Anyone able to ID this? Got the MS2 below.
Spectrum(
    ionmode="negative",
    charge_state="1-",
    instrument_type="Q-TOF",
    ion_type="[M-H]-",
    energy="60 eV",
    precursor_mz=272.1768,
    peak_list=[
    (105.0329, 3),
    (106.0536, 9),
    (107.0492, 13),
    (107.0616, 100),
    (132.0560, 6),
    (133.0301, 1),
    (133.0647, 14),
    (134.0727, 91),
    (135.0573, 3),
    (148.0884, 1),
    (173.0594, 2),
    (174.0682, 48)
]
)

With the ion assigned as [M-H]-, the free molecule has mass 272.1768 + 1.0073 = 273.1841.
Neutral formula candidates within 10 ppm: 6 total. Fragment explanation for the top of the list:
C16H23N3O -0.1 ppm, 100%
C13H24FN3O2 -4.3 ppm, 42%
C9H20FN9 +5.5 ppm, 97%
C14H28NO2P -6.2 ppm, 18%
C15H28ClNO -6.8 ppm, 18%
Flag: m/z 133.0301 has no C9H20FN9-derived formula; C16H23N3O gives C6H3N3O-.
Fragments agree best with C16H23N3O, which has 7 rings plus double bonds and a -0.1 ppm error.
Interpretation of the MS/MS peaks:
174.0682 C9H8N3O-, loss of C7H14
134.0727 C7H8N3-, loss of C9H14O
107.0616 C6H7N2-, loss of C10H15NO
107.0492 C7H7O-, loss of C9H15N3
106.0536 C6H6N2-, loss of C10H16NO
Fragmentation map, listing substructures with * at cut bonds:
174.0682 *CC(=O)Nc1cnc(C2CC2)nc1
134.0727 *Nc1cnc(C2CC2)nc1
Structure: O=C(CCCC1CCCC1)Nc1cnc(C2CC2)nc1 (C16H23N3O).
